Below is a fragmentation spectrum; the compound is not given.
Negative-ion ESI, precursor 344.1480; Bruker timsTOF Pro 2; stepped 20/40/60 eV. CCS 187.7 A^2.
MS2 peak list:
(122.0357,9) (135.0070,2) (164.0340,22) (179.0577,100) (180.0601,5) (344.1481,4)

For [M-H]- the neutral molecule weighs 344.1480 + 1.0073 = 345.1553.
52 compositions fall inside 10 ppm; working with C15H19N7O3 (+1.0 ppm; RDBE 10).
My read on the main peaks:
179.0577 C7H7N4O2-, loss of C8H11N3O
122.0357 C5H4N3O-, loss of C10H14N4O2
Fragment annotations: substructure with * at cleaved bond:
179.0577 *n1cnc2c1c(=O)n(C)c(=O)n2C
Here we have N-(1,3-dimethyl-1H-pyrazol-4-yl)-3-(1,3-dimethyl-2,6-dioxo-2,3,6,7-tetrahydro-1H-purin-7-yl)propanamide, C15H19N7O3, whose SMILES is Cc1nn(C)cc1NC(=O)CCn1cnc2c1c(=O)n(C)c(=O)n2C.
